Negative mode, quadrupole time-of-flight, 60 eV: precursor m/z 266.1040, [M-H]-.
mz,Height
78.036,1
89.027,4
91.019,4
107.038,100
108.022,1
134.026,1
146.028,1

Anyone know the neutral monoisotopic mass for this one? 267.1107
Calculated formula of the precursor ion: C13H16NO5-
Which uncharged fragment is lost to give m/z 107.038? C7H11O4
Formula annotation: C13H17NO5
What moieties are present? carboxylic acid; amide; methoxy; benzene ring
Elucidated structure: COCC(=O)Nc1cc(C(=O)O)ccc1OC(C)C
